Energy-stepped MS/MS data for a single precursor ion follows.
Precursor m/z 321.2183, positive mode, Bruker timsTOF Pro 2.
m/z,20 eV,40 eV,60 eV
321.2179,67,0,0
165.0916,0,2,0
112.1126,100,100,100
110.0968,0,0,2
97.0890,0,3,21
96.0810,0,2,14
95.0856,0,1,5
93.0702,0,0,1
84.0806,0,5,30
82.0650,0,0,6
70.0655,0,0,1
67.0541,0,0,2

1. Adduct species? [M+H]+
2. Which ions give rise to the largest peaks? 112.1126 C7H14N+, 97.0890 C6H11N+, 96.0810 C6H10N+, 84.0806 C5H10N+
3. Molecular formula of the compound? C18H28N2O3
4. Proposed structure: COc1ccc(CCNC(=O)C2NCCCC2(C)C)cc1OC
